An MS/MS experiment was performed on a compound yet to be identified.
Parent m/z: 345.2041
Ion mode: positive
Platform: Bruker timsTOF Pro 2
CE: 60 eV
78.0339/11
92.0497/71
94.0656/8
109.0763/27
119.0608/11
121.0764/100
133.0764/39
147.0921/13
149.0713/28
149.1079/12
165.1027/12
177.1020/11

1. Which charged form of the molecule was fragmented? [M+H]+
2. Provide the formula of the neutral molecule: C17H24N6O2
3. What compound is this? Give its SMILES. Cn1cc(CCNC(=O)NCc2cccnc2N2CCOCC2)cn1
4. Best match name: 3-[2-(1-methyl-1H-pyrazol-4-yl)ethyl]-1-{[2-(morpholin-4-yl)pyridin-3-yl]methyl}urea
